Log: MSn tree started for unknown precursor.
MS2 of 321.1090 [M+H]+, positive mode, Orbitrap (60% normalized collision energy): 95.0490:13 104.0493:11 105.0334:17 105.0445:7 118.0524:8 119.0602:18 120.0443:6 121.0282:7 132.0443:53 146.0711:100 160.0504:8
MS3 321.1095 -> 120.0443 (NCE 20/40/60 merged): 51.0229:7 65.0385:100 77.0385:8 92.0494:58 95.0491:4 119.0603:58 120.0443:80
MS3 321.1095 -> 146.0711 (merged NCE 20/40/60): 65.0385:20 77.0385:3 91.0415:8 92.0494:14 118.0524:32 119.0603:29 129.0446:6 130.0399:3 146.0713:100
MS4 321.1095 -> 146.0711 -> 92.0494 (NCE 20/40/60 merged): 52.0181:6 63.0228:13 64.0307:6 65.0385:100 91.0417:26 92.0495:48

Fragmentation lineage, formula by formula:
C16H13N6O2+ -(C8H5N3O2)-> C8H8N3+ -(C2H2N2)-> C6H6N+
{"formula": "C16H12N6O2", "smiles": "O=C(Cn1nnc2ccccc2c1=O)Nc1nc2ccccc2[nH]1", "name": "N-(1H-benzimidazol-2-yl)-2-(4-oxo-1,2,3-benzotriazin-3(4H)-yl)acetamide"}
